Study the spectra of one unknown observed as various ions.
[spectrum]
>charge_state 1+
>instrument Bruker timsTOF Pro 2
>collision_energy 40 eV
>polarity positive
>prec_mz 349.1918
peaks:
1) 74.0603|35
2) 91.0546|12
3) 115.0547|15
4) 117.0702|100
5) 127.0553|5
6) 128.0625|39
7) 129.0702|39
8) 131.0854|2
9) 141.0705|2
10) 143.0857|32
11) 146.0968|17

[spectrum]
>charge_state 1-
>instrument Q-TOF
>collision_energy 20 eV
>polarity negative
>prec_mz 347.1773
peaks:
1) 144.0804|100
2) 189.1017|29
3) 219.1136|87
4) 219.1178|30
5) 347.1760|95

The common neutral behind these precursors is 348.1845 from 349.1918 as [M+H]+; 348.1846 from 347.1773 as [M-H]-.
Formula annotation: C22H24N2O2
Major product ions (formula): from the [M-H]- precursor, 219.1136 C12H15N2O2-; 189.1017 C11H13N2O-; 144.0804 C10H10N-
SMILES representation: O=C(NC1CCOC(c2ccccc2)C1)NC1C2Cc3ccccc3C21
